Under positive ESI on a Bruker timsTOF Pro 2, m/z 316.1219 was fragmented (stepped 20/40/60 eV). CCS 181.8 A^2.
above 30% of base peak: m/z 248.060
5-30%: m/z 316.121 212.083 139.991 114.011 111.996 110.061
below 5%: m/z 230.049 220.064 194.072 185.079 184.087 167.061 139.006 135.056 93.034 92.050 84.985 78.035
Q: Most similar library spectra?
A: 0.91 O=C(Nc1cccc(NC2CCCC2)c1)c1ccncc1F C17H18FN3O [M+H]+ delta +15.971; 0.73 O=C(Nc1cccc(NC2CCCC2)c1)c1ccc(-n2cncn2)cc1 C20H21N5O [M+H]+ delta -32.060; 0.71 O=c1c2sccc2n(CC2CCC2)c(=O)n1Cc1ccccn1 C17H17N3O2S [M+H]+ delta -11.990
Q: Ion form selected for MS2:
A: [M+H]+
Q: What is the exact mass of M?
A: 315.1138
Q: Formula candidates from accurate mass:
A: C17H18ClN3O (+2.5 ppm), C18H13N5O (+8.3 ppm), C10H14F5N5O (+8.8 ppm), C11H25NO5S2 (-8.9 ppm); 42 CHNOPSFCl formulas within 10 ppm
Q: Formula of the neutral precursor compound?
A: C17H18ClN3O
Q: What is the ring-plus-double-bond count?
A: 10
Q: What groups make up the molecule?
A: amide; aniline nitrogen; benzene ring; pyridine; aryl chloride
Q: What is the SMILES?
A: O=C(Nc1cccc(NC2CCCC2)c1)c1ccncc1Cl
